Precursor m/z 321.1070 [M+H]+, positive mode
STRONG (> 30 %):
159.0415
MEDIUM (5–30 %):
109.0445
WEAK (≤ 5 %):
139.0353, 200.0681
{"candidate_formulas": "C14H11F3N6 (0.0 ppm), C17H21O2PS (-0.8 ppm), C13H18F2N2O3S (-2.8 ppm), C19H16N2OS (+4.3 ppm), C15H22ClFO2S (-4.9 ppm); 34 CHNOPSFCl formulas within 5 ppm", "formula": "C14H11F3N6", "fragments": "159.0415 C6H3N6+; 109.0445 C7H6F+", "smiles": "c1(C(F)(F)F)cccc(CNc2cc(-n3cncn3)ncn2)c1", "name": "6-(1H-1,2,4-triazol-1-yl)-N-{[3-(trifluoromethyl)phenyl]methyl}pyrimidin-4-amine", "instrument": "Orbitrap ID-X", "collision_energy": "NCE 60"}
